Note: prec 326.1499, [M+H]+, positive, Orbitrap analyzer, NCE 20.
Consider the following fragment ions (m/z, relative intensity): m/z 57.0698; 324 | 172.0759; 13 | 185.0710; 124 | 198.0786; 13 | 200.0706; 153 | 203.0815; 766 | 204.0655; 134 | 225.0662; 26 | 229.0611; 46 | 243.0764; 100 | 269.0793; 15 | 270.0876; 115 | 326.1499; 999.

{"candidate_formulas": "C18H19N3O3 (-0.1 ppm), C10H21ClFN7O2 (-0.9 ppm), C12H25Cl2N5O (-3.1 ppm), C12H20N7O2P (+3.1 ppm); 18 CHNOPSFCl formulas within 5 ppm", "formula": "C18H19N3O3", "fragments": "270.0876 C14H12N3O3+; 203.0815 C11H11N2O2+; 185.0710 C11H9N2O+; 57.0698 C4H9+", "groups": "amide, methoxy, benzene ring, pyridine", "smiles": "COc1ccc2nccc(C(=O)Nc3cc(C(C)(C)C)no3)c2c1"}
